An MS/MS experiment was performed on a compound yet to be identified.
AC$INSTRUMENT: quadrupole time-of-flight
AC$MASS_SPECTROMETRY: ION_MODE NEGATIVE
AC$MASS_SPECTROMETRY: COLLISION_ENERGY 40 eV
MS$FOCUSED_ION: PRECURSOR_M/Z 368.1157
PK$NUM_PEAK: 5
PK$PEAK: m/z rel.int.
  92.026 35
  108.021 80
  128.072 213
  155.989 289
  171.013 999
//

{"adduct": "[M-H]-", "formula": "C17H23NO6S", "smiles": "CS(=O)(=O)c1ccc(OCCCC(=O)N2CCCC(C(=O)O)C2)cc1"}
